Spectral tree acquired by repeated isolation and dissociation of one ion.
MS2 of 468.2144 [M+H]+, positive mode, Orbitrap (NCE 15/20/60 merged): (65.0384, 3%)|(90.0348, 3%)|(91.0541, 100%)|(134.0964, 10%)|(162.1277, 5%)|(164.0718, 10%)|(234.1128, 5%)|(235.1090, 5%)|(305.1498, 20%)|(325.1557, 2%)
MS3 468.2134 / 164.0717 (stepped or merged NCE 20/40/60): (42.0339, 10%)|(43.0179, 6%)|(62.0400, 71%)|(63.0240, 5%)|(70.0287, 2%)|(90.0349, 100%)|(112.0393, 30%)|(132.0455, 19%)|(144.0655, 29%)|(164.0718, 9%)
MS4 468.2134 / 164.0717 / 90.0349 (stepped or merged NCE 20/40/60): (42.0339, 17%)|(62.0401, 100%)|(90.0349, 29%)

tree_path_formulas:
C22H31FN3O7+, minus C16H20N2O4 gives C6H11FNO3+, minus C3H6O2 gives C3H5FNO+
Formula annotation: C22H30FN3O7. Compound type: Peptidomimetics / Hybrid peptides. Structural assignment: COC(=O)CC(NC(=O)C(C)NC(=O)C(NC(=O)OCc1ccccc1)C(C)C)C(=O)CF.
